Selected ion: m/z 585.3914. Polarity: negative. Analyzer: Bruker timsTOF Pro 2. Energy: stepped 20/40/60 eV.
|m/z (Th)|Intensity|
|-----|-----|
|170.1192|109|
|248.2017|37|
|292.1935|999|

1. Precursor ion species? [2M-H]-
2. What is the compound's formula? C17H27NO3
3. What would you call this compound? 2-({bicyclo[4.1.0]heptan-3-yl}formamido)-3-cyclohexylpropanoic acid
4. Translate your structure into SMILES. O=C(NC(CC1CCCCC1)C(=O)O)C1CCC2CC2C1
